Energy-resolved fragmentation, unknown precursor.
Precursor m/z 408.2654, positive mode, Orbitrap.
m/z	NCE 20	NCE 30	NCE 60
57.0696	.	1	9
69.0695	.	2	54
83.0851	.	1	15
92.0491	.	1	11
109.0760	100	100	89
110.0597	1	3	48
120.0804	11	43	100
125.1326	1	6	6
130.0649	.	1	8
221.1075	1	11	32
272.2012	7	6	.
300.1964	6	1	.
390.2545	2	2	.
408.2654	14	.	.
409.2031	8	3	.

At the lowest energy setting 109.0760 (C6H9N2+) is the base peak; at the highest, 120.0804 (C8H10N+) is.
Question: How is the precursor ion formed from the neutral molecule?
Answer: [M+H]+
Question: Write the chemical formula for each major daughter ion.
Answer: 221.1075 C15H13N2+; 120.0804 C8H10N+; 110.0597 C6H8NO+; 109.0760 C6H9N2+; 92.0491 C6H6N+; 83.0851 C6H11+; 69.0695 C5H9+
Question: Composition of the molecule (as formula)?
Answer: C25H33N3O2
Question: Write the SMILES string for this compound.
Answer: CC(C)C1CCC(C(=O)NC(Cc2ccccc2)C(=O)NCc2ccccn2)CC1
